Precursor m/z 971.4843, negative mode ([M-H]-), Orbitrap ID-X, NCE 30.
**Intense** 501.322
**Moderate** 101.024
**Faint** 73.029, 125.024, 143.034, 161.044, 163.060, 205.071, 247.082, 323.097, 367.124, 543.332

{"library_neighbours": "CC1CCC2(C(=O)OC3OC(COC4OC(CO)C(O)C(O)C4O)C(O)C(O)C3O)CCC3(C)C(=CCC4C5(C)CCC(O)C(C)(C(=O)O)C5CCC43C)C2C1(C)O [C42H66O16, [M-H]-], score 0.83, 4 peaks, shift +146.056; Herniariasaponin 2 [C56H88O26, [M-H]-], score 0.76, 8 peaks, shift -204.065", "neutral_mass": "972.4930", "formula": "C48H76O20", "class": "Steroids and steroid derivatives", "smiles": "C=C(C)C1CCC2(C(=O)OC3OC(COC4OC(CO)C(OC5OC(C)C(O)C(O)C5O)C(O)C4O)C(O)C(O)C3O)CCC3(C)C(CC(O)C4C5(C)C(CC(=O)O)OC(C)(C)C5CCC43C)C12", "name": "Isochiisanoside", "main_genus": "Eleutherococcus"}
